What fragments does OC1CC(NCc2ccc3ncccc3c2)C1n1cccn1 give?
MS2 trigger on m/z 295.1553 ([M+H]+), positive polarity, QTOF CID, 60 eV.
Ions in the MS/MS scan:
strong (>30%): 115.055 141.058 [C10H7N+] 142.066 [C10H8N+]
medium (5-30%): 116.050
weak (<5%): 89.039 114.048 140.050 [C10H6N+]
